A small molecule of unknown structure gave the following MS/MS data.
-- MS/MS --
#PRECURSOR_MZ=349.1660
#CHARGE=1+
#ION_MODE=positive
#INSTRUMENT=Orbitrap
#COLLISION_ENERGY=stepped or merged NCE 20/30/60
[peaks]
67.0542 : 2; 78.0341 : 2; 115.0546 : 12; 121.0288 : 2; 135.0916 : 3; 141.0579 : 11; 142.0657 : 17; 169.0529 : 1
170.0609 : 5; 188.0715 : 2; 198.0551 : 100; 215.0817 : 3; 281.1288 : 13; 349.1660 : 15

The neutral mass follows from [M+H]+ as 349.1660 - 1.0073 = 348.1587 Da.
Of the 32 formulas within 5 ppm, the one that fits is C20H20N4O2 (+0.3 ppm, RDBE 13).
Reading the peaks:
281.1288 C17H17N2O2+, loss of C3H4N2
198.0551 C12H8NO2+, loss of C8H13N3
170.0609 C11H8NO+, loss of C9H13N3O
142.0657 C10H8N+, loss of C10H13N3O2
141.0579 C10H7N+, loss of C10H14N3O2
135.0916 C8H11N2+, loss of C12H10N2O2
The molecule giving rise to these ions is O=C(NC1CC(Cn2cccn2)C1)c1ccc(Oc2cccnc2)cc1 (C20H20N4O2).
Note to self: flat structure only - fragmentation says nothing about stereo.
